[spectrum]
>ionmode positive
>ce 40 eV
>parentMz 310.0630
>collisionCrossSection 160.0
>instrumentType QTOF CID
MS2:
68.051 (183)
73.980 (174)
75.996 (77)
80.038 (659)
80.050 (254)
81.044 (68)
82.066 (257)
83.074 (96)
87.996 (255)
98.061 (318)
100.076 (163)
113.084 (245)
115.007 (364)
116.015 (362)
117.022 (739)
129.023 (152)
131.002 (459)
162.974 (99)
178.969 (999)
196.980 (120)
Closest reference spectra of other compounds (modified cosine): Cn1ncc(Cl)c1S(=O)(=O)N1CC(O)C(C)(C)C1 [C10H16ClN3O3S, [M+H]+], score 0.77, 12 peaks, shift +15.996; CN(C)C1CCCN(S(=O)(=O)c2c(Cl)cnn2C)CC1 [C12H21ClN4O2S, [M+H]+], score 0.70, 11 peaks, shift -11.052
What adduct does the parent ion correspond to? [M+H]+
Candidate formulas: C9H8FN9OS (+0.2 ppm), C10H16ClN3O4S (+2.3 ppm), C13H12ClF4NO (+4.4 ppm), C10H16ClF4NOS (-6.5 ppm), C9H19ClF2NO2PS (+8.6 ppm); 65 CHNOPSFCl formulas within 10 ppm
Chemical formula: C10H16ClN3O4S
PRECURSOR_FORMULA: C10H17ClN3O4S+
Does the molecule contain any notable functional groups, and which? alcohol, methoxy, sulfonamide, pyrrolidine, pyrazole, aryl chloride
Annotated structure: COC1CC(CO)N(S(=O)(=O)c2c(Cl)cnn2C)C1
Assigned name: [(2S,4S)-1-[(4-chloro-1-methyl-1H-pyrazol-5-yl)sulfonyl]-4-methoxypyrrolidin-2-yl]methanol
